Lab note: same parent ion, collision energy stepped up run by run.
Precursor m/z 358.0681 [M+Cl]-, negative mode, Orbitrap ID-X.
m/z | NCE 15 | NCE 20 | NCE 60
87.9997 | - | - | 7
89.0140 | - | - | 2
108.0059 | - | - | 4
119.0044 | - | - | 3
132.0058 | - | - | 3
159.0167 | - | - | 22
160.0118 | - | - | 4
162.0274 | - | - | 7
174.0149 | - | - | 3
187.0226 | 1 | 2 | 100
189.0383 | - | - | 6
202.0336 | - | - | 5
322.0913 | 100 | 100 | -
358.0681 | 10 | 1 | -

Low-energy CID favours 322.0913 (C14H11F3N5O-), whereas high-energy CID favours 187.0226 (C6H2F3N4-).
FRAGMENTS	322.0913 C14H11F3N5O-; 187.0226 C6H2F3N4-
FORMULA	C14H12F3N5O
SMILES	OC(CNc1ccc2nnc(C(F)(F)F)n2n1)c1ccccc1
